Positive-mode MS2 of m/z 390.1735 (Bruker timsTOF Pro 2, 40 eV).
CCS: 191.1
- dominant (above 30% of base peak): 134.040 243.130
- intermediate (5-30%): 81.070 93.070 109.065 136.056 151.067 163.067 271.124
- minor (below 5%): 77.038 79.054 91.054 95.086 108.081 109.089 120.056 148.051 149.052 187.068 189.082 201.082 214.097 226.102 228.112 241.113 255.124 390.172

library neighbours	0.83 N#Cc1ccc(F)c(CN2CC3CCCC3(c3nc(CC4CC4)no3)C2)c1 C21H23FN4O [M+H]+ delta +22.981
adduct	[M+H]+
candidate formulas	C19H29F2NOS2 (+0.9 ppm), C22H20FN5O (+2.7 ppm), C16H27F4NO3S (+3.7 ppm), C16H25ClFN5O3 (+8.3 ppm), C17H31Cl2F2NO2 (-9.7 ppm); 87 CHNOPSFCl formulas within 10 ppm
formula	C22H20FN5O
fragments	271.124 C16H16FN2O+, 243.130 C15H16FN2+, 163.067 C9H8FN2+, 151.067 C8H8FN2+, 136.056 C8H7FN+, 134.040 C8H5FN+, 93.070 C7H9+, 81.070 C6H9+
rdbe	15
smiles	N#Cc1ccc(F)cc1CN1CC2CCCC2(c2nc(-c3cccnc3)no2)C1
